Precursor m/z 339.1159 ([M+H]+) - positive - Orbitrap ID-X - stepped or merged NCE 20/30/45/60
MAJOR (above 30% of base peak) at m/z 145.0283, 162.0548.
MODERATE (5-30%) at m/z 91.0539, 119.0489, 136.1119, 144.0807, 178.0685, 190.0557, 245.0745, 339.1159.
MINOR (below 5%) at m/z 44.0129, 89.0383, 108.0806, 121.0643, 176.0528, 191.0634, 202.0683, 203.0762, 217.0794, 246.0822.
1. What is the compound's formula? C19H18N2O2S
2. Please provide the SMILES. CCc1cccc(C)c1NC(=S)NC(=O)c1cc2ccccc2o1
